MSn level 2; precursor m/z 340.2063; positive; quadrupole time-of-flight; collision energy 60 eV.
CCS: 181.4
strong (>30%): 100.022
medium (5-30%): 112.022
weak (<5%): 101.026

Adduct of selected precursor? [M+H]+. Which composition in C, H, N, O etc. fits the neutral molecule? C17H29N3O2S. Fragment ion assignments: 112.022 C5H6NS+; 100.022 C4H6NS+. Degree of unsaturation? 5. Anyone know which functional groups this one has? amide; thiazole. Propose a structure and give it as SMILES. CC(C)CC(NC(=O)C(C)(C)C)C(=O)N(C)CCc1nccs1. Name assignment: (2S)-2-(2,2-dimethylpropanamido)-N,4-dimethyl-N-[2-(1,3-thiazol-2-yl)ethyl]pentanamide.
